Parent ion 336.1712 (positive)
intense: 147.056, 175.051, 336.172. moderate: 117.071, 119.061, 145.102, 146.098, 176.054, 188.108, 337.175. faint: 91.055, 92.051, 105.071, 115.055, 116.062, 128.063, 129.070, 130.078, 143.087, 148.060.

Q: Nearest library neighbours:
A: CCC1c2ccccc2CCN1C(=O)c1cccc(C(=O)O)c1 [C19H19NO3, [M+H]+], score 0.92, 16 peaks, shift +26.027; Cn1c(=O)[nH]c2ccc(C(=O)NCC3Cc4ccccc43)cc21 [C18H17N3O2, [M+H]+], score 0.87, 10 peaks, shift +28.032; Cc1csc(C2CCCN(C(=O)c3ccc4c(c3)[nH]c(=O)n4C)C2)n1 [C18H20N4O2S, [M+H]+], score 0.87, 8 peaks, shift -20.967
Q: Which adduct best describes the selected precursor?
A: [M+H]+
Q: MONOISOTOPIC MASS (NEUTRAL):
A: 335.1634
Q: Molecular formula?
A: C20H21N3O2
Q: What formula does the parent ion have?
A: C20H22N3O2+
Q: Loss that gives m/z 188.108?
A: C8H8N2O
Q: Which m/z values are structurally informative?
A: 91.055 = benzyl/tropylium
Q: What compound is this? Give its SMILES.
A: CC1CN(C(=O)c2ccc3c(c2)[nH]c(=O)n3C)CCc2ccccc21
Q: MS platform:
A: Bruker timsTOF Pro 2
Q: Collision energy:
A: stepped 20/40/60 eV
Q: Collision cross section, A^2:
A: 181.9
